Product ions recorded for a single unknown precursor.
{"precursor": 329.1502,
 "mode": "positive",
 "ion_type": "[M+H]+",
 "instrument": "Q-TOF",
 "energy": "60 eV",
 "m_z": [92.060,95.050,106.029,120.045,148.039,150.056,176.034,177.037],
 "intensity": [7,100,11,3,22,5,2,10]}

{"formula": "C18H20N2O4", "smiles": "Cc1ccc(CN(C(=O)c2ccc3c(c2)NC(=O)CO3)C(C)C)o1"}
